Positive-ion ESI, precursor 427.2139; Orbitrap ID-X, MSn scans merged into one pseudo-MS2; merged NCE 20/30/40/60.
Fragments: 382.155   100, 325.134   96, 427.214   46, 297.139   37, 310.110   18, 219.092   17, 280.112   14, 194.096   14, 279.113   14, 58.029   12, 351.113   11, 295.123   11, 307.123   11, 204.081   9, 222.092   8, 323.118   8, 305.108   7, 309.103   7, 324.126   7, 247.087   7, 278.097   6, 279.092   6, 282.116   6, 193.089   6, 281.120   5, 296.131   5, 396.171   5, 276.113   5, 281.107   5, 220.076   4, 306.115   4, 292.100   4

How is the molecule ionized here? [M+H]+
Give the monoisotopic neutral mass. 426.2056
Report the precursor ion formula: C26H27N4O2+
Main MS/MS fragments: 382.155 C24H20N3O2+; 325.134 C22H17N2O+; 297.139 C21H17N2+
Determine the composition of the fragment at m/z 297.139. C21H17N2+
Losses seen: C2H7N (dimethylamine or ethylamine) to 382.155
Deduce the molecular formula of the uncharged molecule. C26H26N4O2
Q: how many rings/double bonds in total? 16
Identify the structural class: Indolecarboxylic acids and derivatives
Substructures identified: amide, tertiary amine, benzene ring, indole
What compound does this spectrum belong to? MEK inhibitor
Structure, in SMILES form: CNC(=O)c1ccc2c(C(=Nc3cccc(CN(C)C)c3)c3ccccc3)c(O)[nH]c2c1
